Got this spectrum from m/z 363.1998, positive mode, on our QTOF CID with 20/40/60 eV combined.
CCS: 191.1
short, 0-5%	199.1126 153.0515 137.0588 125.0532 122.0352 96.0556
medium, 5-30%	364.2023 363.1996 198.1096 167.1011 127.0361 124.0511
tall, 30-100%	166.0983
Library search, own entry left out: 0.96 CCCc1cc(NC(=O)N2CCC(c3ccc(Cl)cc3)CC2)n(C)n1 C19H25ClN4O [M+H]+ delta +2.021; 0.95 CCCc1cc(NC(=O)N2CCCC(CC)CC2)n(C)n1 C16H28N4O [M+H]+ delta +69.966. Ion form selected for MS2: [M+H]+. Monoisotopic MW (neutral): 362.1918. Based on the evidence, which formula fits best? C19H24F2N4O. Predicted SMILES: CCCc1cc(NC(=O)N2CCCC(c3cc(F)ccc3F)C2)n(C)n1.
